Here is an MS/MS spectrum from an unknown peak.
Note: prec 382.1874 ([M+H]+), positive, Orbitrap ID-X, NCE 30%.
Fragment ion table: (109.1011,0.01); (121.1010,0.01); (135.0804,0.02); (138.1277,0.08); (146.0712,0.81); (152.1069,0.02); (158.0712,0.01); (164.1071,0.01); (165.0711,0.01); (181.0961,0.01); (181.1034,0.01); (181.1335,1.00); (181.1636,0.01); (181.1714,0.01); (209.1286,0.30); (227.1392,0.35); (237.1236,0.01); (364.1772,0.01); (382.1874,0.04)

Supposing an [M+H]+ ion, M works out to 382.1874 - 1.0073 = 381.1801 Da.
Formula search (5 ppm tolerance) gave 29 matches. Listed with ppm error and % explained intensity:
C20H23N5O3 +0.1 ppm, 99%
C15H24ClN9O +2.3 ppm, 99%
C17H24FN5O4 -2.9 ppm, 99%
C18H28N3O4P -4.2 ppm, 99%
Tie-break: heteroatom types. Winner C20H23N5O3 (+0.1 ppm, RDBE 12); runner-up C15H24ClN9O needs more element kinds.
Assigned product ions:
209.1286 C11H17N2O2+, loss of C9H7N3O
181.1335 C10H17N2O+, loss of C10H7N3O2
146.0712 C8H8N3+, loss of C12H16N2O3
138.1277 C9H16N+, loss of C11H8N4O3
Record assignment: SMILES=CC1CC(C)CC2(C1)NC(=O)N(CC(=O)Nc1ccc3nccnc3c1)C2=O; formula=C20H23N5O3
